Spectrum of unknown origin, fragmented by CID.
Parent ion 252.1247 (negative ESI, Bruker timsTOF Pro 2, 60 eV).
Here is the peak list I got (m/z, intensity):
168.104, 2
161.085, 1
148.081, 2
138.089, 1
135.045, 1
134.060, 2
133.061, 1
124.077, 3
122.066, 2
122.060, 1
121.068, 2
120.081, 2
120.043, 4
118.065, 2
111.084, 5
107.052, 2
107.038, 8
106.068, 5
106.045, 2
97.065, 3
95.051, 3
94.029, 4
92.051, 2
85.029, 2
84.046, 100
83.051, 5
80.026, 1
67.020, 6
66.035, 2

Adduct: [M-H]-
Neutral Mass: 253.1314
Precursor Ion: C13H18NO4-
Formula: C13H19NO4
Groups: carboxylic acid, amide
Smiles: C1(C(=O)N(CC2CCOC2)C2CC2)CC1C(=O)O
